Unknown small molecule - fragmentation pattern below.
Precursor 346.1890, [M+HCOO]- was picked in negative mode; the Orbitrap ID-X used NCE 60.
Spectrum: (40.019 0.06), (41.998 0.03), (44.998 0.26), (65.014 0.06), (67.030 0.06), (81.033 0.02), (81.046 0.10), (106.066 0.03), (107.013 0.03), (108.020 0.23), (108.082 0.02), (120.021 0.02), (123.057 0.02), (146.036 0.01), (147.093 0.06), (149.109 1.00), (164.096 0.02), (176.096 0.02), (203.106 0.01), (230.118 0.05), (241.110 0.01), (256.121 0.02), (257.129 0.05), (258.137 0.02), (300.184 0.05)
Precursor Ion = C17H24N5O3-
Formula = C16H23N5O
Groups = amide, pyrazole
Name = 3-cyclohexyl-N-[1-(propan-2-yl)-1H-pyrazol-4-yl]-1H-pyrazole-5-carboxamide
Smiles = CC(C)n1cc(NC(=O)c2cc(C3CCCCC3)[nH]n2)cn1
